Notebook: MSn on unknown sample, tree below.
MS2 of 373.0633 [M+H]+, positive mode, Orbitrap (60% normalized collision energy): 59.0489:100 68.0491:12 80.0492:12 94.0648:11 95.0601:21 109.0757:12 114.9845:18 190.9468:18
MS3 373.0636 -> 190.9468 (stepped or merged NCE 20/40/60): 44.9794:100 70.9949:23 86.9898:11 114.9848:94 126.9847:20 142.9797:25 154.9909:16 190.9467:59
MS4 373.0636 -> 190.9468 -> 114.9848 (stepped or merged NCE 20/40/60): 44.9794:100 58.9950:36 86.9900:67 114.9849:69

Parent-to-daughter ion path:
C13H17N4O5S2+ -(C8H14N4O)-> C5H3O4S2+
- What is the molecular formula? C13H16N4O5S2
- Inferred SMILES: COCCn1nnc2c1CCN(S(=O)(=O)c1cc(C(=O)O)cs1)C2
